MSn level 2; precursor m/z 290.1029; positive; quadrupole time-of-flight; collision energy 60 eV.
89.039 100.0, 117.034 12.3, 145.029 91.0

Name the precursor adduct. [M+H]+
Candidate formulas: C8H15N7O3S (-0.3 ppm), C15H15NO5 (+2.1 ppm), C8H13ClFN9 (-3.5 ppm); 34 CHNOPSFCl formulas within 10 ppm
What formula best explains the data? C15H15NO5
Proposed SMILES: O=C(c1coc2ccccc12)N1CCC(O)(C(=O)O)CC1
Name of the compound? 1-(1-benzofuran-3-carbonyl)-4-hydroxypiperidine-4-carboxylic acid
